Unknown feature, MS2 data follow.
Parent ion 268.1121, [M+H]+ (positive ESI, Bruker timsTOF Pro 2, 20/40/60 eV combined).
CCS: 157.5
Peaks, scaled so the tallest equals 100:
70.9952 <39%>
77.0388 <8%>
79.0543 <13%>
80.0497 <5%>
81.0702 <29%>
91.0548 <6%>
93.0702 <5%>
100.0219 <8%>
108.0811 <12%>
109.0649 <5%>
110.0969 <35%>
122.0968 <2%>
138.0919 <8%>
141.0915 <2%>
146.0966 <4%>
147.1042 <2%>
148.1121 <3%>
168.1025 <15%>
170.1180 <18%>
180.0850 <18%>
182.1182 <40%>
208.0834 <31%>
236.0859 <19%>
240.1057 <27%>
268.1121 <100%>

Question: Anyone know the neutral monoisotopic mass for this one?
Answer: 267.1041
Question: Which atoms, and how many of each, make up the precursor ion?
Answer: C12H18N3O2S+
Question: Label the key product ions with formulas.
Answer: 236.0859 C11H14N3OS+, 182.1182 C10H16NO2+, 170.1180 C9H16NO2+, 110.0969 C7H12N+, 81.0702 C6H9+
Question: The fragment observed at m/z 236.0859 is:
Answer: C11H14N3OS+
Question: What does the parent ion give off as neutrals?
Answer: CH4O (methanol) to 236.0859
Question: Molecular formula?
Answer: C12H17N3O2S
Question: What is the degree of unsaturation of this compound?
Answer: 6
Question: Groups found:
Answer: ester; methoxy; tertiary amine; pyrrolidine
Question: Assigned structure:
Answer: COC(=O)C12CCCC1CN(Cc1csnn1)C2
